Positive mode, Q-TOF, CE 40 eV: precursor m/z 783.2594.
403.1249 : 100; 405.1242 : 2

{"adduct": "[2M+Na]+", "neutral_mass": "380.1348", "formula": "C19H19F3N2O3", "rdbe": "10"}
